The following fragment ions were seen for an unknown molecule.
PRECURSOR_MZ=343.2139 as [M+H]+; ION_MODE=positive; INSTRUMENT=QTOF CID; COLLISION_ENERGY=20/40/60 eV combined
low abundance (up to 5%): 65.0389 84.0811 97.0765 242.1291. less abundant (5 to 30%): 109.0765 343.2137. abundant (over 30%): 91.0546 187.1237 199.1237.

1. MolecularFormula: C19H26N4O2
2. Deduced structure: Cc1nn(Cc2ccccc2)c(C)c1CNC(=O)NCC1(O)CCC1
